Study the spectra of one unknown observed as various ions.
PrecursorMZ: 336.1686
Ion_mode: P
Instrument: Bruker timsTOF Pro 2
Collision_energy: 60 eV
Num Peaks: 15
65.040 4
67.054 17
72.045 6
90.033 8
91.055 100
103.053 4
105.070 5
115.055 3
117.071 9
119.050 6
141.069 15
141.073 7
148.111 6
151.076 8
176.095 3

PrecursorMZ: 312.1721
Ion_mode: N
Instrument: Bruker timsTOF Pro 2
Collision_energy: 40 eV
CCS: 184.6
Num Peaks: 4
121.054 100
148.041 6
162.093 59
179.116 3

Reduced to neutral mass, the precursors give 313.1794 from 336.1686 as [M+Na]+, 313.1794 from 312.1721 as [M-H]-.
FORMULA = C18H23N3O2
FRAGMENTS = from the [M+Na]+ precursor, 119.050 C8H7O+, 117.071 C9H9+, 91.055 C7H7+, 90.033 C6H4N+, 72.045 C3H6NO+
SMILES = n1[nH]c(C(=O)N2CC(C)Oc3cc(C)ccc32)cc1CC(C)C
